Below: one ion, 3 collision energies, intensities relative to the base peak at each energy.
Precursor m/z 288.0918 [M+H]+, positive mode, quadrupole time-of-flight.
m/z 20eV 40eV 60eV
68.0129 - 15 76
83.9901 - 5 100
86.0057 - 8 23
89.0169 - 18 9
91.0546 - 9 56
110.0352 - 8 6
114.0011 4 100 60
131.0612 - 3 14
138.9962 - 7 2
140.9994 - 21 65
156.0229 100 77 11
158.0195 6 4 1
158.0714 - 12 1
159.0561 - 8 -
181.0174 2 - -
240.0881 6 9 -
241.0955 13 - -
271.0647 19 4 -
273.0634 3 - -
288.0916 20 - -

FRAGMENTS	271.0647 C13H11N4OS+, 241.0955 C12H11N5O+, 131.0612 C8H7N2+, 91.0546 C7H7+
FORMULA	C13H13N5OS
SMILES	CSc1n[nH]c(N)c1-c1nc(-c2ccc(C)cc2)no1
